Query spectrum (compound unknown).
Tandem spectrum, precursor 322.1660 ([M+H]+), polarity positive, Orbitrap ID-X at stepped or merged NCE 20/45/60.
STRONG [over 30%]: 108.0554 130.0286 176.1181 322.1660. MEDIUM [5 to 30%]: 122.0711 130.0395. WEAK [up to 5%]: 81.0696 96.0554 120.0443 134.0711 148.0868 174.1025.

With [M+H]+ as the ion type, we get M = 322.1660 - 1.0073 = 321.1587.
12 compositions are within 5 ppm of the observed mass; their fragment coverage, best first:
C18H19N5O -0.7 ppm, 100%
C15H20FN5O2 -4.3 ppm, 100%
C10H21ClFN9 -1.6 ppm, 66%
Tie-break: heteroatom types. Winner C18H19N5O (-0.7 ppm, RDBE 12); runner-up C15H20FN5O2 needs more element kinds.
So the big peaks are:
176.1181 C10H14N3+, loss of C8H6N2O
174.1025 C10H12N3+, loss of C8H8N2O
148.0868 C8H10N3+, loss of C10H10N2O
130.0286 C8H4NO+, loss of C10H16N4
122.0711 C6H8N3+, loss of C12H12N2O
108.0554 C5H6N3+, loss of C13H14N2O
96.0554 C4H6N3+, loss of C14H14N2O
Record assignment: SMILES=N#Cc1ccc(C(=O)NCC2CCN(c3ncccn3)CC2)cc1; formula=C18H19N5O
